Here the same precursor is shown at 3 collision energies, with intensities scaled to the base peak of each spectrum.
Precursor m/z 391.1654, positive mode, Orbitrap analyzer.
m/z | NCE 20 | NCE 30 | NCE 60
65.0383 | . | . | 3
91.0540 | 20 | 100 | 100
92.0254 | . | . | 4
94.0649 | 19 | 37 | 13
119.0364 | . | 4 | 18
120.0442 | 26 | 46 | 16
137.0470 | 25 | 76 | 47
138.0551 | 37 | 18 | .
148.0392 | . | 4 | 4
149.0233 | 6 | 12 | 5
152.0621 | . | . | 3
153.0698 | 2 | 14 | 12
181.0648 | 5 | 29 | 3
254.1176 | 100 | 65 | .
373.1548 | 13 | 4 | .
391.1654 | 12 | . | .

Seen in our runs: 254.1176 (C16H16NO2+) tops the low-energy scan, 91.0540 (C7H7+) tops the high-energy scan.
{"adduct": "[M+H]+", "formula": "C23H22N2O4", "smiles": "CCOc1cc(C=NNc2ccccc2C(=O)O)ccc1OCc1ccccc1"}
